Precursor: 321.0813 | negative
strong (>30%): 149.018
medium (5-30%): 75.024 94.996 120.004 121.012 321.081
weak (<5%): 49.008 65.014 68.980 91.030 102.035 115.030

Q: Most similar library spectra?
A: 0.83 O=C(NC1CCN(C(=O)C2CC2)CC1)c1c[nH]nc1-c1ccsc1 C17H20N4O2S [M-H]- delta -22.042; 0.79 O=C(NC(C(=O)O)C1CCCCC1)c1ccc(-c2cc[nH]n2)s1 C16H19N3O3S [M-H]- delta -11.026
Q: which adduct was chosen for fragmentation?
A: [M-H]-
Q: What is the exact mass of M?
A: 322.0888
Q: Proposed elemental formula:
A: C17H14N4OS
Q: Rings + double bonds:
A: 13
Q: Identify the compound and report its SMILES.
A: N#Cc1cccc(C(=O)NCCn2ccc(-c3cccs3)n2)c1
Q: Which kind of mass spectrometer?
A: Orbitrap ID-X, MSn scans merged into one pseudo-MS2
Q: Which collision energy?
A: stepped or merged NCE 20/30/40/60
